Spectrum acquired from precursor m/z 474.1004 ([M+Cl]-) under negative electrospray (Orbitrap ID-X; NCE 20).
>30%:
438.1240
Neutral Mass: 439.1314
Formula: C21H21N5O4S
Rdbe: 14
Smiles: CCc1nnc2sc(-c3ccc(NC(=O)c4cc(OC)c(OC)c(OC)c4)cc3)nn12
